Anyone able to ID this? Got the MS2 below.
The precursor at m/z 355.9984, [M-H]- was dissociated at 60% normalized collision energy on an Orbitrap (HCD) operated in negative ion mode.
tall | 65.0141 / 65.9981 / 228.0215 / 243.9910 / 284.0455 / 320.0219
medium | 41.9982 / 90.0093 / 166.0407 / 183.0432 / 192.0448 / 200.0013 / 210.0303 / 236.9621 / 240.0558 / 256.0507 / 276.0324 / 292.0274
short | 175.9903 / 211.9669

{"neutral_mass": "357.0072", "precursor_ion": "C17H8Cl2N3O2-", "fragments": "320.0219 C17H7ClN3O2-, 284.0455 C17H6N3O2-, 276.0324 C16H7ClN3-, 256.0507 C16H6N3O-, 210.0303 C11H4N3O2-, 183.0432 C10H5N3O-, 166.0407 C10H4N3-, 65.9981 C3NO-", "neutral_losses": "ClH (hydrogen chloride) to 320.0219", "diagnostic_ions": "41.9982 = cyanate", "formula": "C17H9Cl2N3O2", "rdbe": "14", "groups": "nitrile, benzene ring, pyrimidine, aryl chloride", "name": "Ciliobrevin A", "smiles": "N#CC(=C(O)c1ccc(Cl)cc1Cl)c1nc2ccccc2c(=O)[nH]1"}
